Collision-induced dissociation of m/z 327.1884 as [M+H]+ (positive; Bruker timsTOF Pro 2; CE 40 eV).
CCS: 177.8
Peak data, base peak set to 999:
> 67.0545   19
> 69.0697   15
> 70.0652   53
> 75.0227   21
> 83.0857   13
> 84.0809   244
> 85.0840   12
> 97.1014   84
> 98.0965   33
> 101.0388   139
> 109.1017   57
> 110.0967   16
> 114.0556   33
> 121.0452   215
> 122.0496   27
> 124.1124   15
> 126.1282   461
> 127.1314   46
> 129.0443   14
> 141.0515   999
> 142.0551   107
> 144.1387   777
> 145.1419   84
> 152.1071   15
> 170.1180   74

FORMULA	C17H24F2N2O2
SMILES	CCC1(CO)CCN(C(=O)NC(C)c2ccc(F)cc2F)CC1
